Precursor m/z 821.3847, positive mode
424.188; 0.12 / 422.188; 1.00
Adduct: [2M+Na]+
Formula: C22H29N3O2S
Instrument: Bruker timsTOF Pro 2
Collision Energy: stepped 20/40/60 eV
Ccs: 285.1
